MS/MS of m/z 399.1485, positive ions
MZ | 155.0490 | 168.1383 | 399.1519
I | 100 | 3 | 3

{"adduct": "[M+H]+", "candidate_formulas": "C20H22N4O3S (-0.1 ppm), C16H27FO8S (+0.4 ppm), C20H19F5N2O (-1.3 ppm), C15H22F4N4O2S (+3.2 ppm); 73 CHNOPSFCl formulas within 5 ppm", "formula": "C20H22N4O3S", "smiles": "O=S(=O)(c1cn(C)cn1)N1CCCN(C(=O)c2cccc3ccccc23)CC1", "instrument": "Orbitrap ID-X", "collision_energy": "NCE 30"}
